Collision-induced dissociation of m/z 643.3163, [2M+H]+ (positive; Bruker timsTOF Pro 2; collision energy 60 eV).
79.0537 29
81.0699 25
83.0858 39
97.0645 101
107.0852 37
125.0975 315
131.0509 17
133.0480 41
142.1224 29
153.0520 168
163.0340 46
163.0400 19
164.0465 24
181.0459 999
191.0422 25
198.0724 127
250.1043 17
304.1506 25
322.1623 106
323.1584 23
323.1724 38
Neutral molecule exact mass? 321.1540
MolecularFormula: C18H21F2NO2
What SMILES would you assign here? CC1(C)C(NC(=O)C2CC2c2cccc(F)c2F)C2CCOC21
Which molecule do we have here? 2-(2,3-difluorophenyl)-N-{7,7-dimethyl-2-oxabicyclo[3.2.0]heptan-6-yl}cyclopropane-1-carboxamide
